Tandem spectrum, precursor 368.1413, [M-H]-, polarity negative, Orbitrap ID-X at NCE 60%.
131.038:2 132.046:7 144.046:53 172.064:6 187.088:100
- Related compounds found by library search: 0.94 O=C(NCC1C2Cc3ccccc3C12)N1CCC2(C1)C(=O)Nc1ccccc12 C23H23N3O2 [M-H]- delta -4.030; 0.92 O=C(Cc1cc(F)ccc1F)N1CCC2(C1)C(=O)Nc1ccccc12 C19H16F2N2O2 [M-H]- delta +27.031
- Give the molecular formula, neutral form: C20H20FN3O3
- Top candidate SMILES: COc1cc(F)cc(CNC(=O)N2CCC3(C2)C(=O)Nc2ccccc23)c1
